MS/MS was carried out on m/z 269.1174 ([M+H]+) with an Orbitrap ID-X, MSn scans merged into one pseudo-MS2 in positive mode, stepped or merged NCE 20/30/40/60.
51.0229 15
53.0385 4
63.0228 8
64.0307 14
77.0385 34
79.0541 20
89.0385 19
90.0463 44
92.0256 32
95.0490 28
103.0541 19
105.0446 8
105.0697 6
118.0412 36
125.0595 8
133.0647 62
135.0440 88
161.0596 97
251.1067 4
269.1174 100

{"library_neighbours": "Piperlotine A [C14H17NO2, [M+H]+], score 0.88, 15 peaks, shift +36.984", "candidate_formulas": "C9H18ClFN4O2 (-0.4 ppm), C17H16O3 (+0.7 ppm), C10H16N6OS (-1.9 ppm), C11H22Cl2N2O (-3.0 ppm), C9H20N2O5S (+3.1 ppm); 13 CHNOPSFCl formulas within 5 ppm", "formula": "C17H16O3", "name": "4,4'-Dimethoxychalcone", "smiles": "COc1ccc(C=CC(=O)c2ccc(OC)cc2)cc1"}
